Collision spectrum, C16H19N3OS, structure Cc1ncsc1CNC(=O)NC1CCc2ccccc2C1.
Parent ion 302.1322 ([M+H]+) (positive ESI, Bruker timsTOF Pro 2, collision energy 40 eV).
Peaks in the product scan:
picco 155.028 int. 1000 (C6H7N2OS+), picco 112.022 int. 107 (C5H6NS+), picco 113.030 int. 93 (C5H7NS+), picco 131.086 int. 79 (C10H11+), picco 100.022 int. 77 (C4H6NS+), picco 157.024 int. 51, picco 102.038 int. 39, picco 95.060 int. 26 (C5H7N2+), picco 86.006 int. 26 (C3H4NS+), picco 91.054 int. 20 (C7H7+)
Ion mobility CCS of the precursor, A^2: 179.7
